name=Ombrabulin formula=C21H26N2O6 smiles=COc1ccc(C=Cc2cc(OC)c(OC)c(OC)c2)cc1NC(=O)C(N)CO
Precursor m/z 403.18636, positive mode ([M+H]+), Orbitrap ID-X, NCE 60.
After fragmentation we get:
[301.13147, 7]
[286.10770, 32]
[285.13605, 21]
[270.11237, 30]
[254.08115, 9]
[253.08511, 7]
[226.08644, 7]
[225.09078, 6]
[162.09082, 9]
[150.09090, 8]
[148.07524, 74]
[136.07526, 12]
[133.05171, 15]
[131.07242, 5]
[130.06471, 10]
[60.04401, 100]
